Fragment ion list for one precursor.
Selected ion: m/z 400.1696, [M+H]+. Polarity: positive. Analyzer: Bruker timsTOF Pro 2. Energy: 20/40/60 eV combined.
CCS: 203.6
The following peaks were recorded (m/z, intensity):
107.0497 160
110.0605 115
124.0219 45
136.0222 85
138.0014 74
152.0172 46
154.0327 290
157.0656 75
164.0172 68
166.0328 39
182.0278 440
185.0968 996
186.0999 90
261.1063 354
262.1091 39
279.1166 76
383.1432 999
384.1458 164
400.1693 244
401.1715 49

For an [M+H]+ ion, the uncharged species has mass 400.1696 - 1.0073 = 399.1623 Da.
My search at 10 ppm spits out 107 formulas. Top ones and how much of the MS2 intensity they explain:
C12H27FN7O3PS +1.4 ppm, 93%
C21H25N3O3S +1.7 ppm, 92%
C11H23F2N9O3S +2.7 ppm, 92%
Coverage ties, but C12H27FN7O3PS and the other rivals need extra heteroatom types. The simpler C21H25N3O3S is right (+1.7 ppm; RDBE 11).
With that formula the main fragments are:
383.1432 C21H23N2O3S+, loss of ammonia (H3N)
279.1166 C14H19N2O2S+, loss of C7H7NO
261.1063 C14H17N2OS+, loss of C7H9NO2
185.0968 C13H13O+, loss of C8H13N3O2S
182.0278 C8H8NO2S+, loss of C13H18N2O
154.0327 C7H8NOS+, loss of C14H18N2O2
136.0222 C7H6NS+, loss of C14H20N2O3
110.0605 C6H8NO+, loss of C15H18N2O2S
107.0497 C7H7O+, loss of C14H19N3O2S
Cleaved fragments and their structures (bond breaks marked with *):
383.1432 *C1CC2(CCN(C(=O)c3cnc(C4CCCO4)s3)CC2)Oc2ccccc21
279.1166 *CC1(*)CCN(C(=O)c2cnc(C3CCCO3)s2)CC1
182.0278 *C(=O)c1cnc(C2CCCO2)s1
154.0327 *c1cnc(C2CCCO2)s1
Confirmed: NC1CC2(CCN(C(=O)c3cnc(C4CCCO4)s3)CC2)Oc2ccccc21 (C21H25N3O3S).
